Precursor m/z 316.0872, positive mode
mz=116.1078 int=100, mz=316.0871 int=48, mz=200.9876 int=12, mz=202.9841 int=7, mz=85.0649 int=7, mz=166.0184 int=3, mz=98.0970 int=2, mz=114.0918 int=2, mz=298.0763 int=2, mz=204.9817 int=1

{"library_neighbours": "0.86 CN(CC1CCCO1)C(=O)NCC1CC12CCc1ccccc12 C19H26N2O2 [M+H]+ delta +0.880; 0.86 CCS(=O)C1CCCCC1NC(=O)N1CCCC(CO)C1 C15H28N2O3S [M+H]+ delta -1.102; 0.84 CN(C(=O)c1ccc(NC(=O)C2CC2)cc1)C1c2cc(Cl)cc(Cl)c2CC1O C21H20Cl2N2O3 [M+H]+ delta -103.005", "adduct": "[M+H]+", "candidate_formulas": "C15H19Cl2NO2 (+2.0 ppm), C10H19ClFN3O3S (-6.5 ppm), C10H17Cl2F2N5 (-9.5 ppm), C19H13N3S (-9.8 ppm); 59 CHNOPSFCl formulas within 10 ppm", "formula": "C15H19Cl2NO2", "groups": "alcohol; tertiary amine; benzene ring; aryl chloride", "smiles": "C1(CN(C)C2c3cc(Cl)cc(Cl)c3CC2O)CCCO1", "instrument": "Bruker timsTOF Pro 2", "collision_energy": "20 eV", "ccs": "167.3"}
